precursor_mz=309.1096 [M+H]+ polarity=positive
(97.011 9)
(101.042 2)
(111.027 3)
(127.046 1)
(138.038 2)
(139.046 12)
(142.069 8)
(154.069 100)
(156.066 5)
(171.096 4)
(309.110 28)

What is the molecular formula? C15H20N2OS2
Assign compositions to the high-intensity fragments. 171.096 C8H15N2S+; 154.069 C8H12NS+; 142.069 C7H12NS+; 139.046 C7H9NS+; 97.011 C5H5S+
Going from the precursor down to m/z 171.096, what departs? C7H6OS
Contained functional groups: amide, thiophene, thiazole
Molecular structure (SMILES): C(CNC(=O)CCc1ccsc1)c1nc(CC)c(C)s1
Which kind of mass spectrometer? Bruker timsTOF Pro 2
CE: 20/40/60 eV combined
CCS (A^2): 167.0
